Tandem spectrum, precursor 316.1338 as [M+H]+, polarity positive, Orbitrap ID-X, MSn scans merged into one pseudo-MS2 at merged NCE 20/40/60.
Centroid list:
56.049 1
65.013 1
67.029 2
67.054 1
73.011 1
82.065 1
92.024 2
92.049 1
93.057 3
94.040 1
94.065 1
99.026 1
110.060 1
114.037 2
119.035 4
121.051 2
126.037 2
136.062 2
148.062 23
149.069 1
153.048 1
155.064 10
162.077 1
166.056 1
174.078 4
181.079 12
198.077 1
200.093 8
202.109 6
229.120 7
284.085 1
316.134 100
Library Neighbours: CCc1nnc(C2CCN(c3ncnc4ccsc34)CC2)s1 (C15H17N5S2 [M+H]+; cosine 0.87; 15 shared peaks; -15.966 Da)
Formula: C14H17N7S
Diagnostic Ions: 136.062 = protonated adenine
Smiles: CCc1nnc(C2CCN(c3ncnc4nc[nH]c34)CC2)s1
